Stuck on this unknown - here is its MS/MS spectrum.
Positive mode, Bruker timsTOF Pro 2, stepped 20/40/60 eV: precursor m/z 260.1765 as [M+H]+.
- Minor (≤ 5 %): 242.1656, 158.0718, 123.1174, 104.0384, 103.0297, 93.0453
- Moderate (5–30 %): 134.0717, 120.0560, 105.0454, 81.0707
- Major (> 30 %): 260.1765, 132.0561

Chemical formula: C15H21N3O. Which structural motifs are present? aniline nitrogen, nitrile, pyridine. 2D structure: c1nc(C#N)ccc1NCC1CCCOC1C(C)C.
